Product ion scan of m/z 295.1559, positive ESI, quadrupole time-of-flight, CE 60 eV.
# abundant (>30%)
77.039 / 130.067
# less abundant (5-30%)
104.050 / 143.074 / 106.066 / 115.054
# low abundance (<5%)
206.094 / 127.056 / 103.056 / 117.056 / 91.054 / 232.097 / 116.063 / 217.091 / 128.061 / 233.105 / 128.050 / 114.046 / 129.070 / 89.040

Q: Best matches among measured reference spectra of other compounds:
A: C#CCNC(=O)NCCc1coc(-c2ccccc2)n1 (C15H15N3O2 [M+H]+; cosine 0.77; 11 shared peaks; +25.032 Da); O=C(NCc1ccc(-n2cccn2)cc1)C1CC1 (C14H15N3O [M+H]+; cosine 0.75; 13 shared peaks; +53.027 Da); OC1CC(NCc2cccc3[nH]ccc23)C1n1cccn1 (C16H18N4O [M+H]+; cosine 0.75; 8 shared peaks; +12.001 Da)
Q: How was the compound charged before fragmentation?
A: [M+H]+
Q: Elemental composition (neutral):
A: C17H18N4O
Q: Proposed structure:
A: c1c(CO)cccc1NC(C)c1cn(-c2ccccc2)nn1
